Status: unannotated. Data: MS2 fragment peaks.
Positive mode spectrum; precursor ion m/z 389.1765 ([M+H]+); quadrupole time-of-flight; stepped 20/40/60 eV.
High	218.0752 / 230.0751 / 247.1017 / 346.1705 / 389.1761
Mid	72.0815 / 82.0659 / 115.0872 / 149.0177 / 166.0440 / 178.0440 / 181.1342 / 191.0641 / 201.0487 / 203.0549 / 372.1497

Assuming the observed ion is [M+H]+, M is 389.1765 - 1.0073 = 388.1692 Da.
102 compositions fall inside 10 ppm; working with C18H24N6O2S (+2.8 ppm; RDBE 10).
Diagnostic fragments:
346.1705 C17H24N5OS+, loss of isocyanic acid (CHNO)
247.1017 C12H15N4S+, loss of C6H10N2O2
230.0751 C12H12N3S+, loss of C6H13N3O2
218.0752 C11H12N3S+, loss of C7H13N3O2
166.0440 C7H8N3S+, loss of C11H17N3O2
Confirmed: c12c(C)csc1ncnc2NC1C2CN(C(=O)C(CCC)NC(N)=O)CC21 (C18H24N6O2S).
